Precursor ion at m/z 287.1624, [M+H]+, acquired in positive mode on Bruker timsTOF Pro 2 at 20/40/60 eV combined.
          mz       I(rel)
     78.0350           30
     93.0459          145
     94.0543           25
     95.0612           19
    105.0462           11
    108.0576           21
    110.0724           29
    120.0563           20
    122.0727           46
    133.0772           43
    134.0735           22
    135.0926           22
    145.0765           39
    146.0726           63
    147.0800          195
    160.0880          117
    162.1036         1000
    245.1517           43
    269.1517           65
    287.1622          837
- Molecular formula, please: C14H18N6O
- Exam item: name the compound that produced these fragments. N-{1-[1-(5-methylpyrimidin-2-yl)pyrrolidin-3-yl]-1H-pyrazol-3-yl}acetamide
- What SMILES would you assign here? CC(=O)Nc1ccn(C2CCN(c3ncc(C)cn3)C2)n1
